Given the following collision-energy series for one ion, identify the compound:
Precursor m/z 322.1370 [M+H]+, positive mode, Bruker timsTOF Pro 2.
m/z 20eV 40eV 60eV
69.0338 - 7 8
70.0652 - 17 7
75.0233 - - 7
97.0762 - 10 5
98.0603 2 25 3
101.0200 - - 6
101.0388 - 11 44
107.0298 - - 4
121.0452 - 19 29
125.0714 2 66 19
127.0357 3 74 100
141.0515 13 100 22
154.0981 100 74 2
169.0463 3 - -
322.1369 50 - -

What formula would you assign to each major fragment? 141.0515 C8H7F2+, 127.0357 C7H5F2+, 125.0714 C6H9N2O+, 121.0452 C8H6F+, 101.0388 C8H5+, 98.0603 C5H8NO+, 70.0652 C4H8N+
Which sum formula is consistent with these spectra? C16H17F2N3O2
Structure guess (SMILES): C1(c2nc(C)no2)CCN(C(=O)CCc2ccc(F)cc2F)C1
Which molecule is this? 3-(2,4-difluorophenyl)-1-[3-(3-methyl-1,2,4-oxadiazol-5-yl)pyrrolidin-1-yl]propan-1-one
